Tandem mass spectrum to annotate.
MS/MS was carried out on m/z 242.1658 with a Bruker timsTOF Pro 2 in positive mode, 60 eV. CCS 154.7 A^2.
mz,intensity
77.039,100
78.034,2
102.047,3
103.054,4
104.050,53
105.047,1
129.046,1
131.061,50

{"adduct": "[M+H-NH3]+", "formula": "C15H22N4", "name": "1-[(1H-indazol-3-yl)methyl]azocan-3-amine", "smiles": "NC1CCCCCN(Cc2n[nH]c3ccccc23)C1"}
